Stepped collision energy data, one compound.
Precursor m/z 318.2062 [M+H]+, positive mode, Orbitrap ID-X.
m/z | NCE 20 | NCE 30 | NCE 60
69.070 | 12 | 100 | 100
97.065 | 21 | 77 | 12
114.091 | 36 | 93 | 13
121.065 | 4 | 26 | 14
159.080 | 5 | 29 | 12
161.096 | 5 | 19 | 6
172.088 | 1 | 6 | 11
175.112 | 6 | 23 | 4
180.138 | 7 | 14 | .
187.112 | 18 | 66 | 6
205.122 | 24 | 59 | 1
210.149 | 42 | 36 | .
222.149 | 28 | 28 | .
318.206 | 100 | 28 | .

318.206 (C19H28NO3+) dominates at low energy and 69.070 (C5H9+) at high energy.
1. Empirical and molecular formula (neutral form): C19H27NO3
2. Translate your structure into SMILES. COc1ccccc1C1(CNC(=O)C2CCCC2)CCOCC1
